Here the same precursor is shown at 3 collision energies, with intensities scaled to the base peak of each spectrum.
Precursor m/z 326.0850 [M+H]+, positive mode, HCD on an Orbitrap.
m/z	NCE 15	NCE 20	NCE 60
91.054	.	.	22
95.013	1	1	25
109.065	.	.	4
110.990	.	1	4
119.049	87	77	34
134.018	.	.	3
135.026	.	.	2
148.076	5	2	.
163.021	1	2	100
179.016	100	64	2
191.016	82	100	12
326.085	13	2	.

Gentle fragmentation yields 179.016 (C9H7O2S+) as the main ion, while stronger fragmentation makes 163.021 (C9H7OS+) the main ion.
Fragments: 191.016 C10H7O2S+, 179.016 C9H7O2S+, 163.021 C9H7OS+, 119.049 C8H7O+, 95.013 C5H3O2+, 91.054 C7H7+
Formula: C18H15NO3S
Smiles: Cc1ccccc1C(=O)NCc1ccc(C(=O)c2ccco2)s1
